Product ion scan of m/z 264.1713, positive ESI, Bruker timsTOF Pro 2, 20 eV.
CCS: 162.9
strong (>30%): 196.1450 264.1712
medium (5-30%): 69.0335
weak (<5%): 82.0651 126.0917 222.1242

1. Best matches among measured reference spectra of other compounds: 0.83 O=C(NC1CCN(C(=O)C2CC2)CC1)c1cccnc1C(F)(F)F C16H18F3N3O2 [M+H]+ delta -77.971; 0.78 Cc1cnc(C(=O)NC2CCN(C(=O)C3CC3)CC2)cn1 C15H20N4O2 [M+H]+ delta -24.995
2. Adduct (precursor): [M+H]+
3. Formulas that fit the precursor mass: C7H21N9S (-0.1 ppm), C11H22FN3O3 (-1.9 ppm), C14H21N3O2 (+2.5 ppm); 7 CHNOPSFCl formulas within 10 ppm
4. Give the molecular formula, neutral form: C14H21N3O2
5. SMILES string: CCc1noc(CC2CCN(C(=O)C3CC3)CC2)n1
